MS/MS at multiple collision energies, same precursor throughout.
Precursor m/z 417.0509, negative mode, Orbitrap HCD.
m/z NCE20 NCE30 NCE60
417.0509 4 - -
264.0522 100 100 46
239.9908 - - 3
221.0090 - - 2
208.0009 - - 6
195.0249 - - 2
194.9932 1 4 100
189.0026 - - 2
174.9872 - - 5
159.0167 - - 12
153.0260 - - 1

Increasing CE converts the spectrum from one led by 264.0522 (C10H10ClF3N3-) to one led by 194.9932 (C6H3ClF3N2-).
adduct: [M-H]-
fragments: 264.0522 C10H10ClF3N3-; 194.9932 C6H3ClF3N2-; 159.0167 C6H2F3N2-
formula: C17H15Cl2F3N4O
name: 4-[3-CHLORO-5-(TRIFLUOROMETHYL)PYRIDIN-2-YL]-N-(3-CHLOROPHENYL)PIPERAZINE-1-CARBOXAMIDE
smiles: O=C(Nc1cccc(Cl)c1)N1CCN(c2ncc(C(F)(F)F)cc2Cl)CC1
